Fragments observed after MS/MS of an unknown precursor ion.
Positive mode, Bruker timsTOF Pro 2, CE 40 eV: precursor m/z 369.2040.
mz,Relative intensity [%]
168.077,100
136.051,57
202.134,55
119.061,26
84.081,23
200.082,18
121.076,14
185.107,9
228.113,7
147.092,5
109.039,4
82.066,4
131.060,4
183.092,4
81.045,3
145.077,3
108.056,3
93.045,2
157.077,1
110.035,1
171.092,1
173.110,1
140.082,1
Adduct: [M+H]+
Formula: C19H24N6O2
Name: N-[1-(2-methoxyethyl)-1H-pyrazol-4-yl]-4-{1H-pyrrolo[2,3-b]pyridin-3-yl}piperidine-1-carboxamide
Smiles: COCCn1cc(NC(=O)N2CCC(c3c[nH]c4ncccc34)CC2)cn1
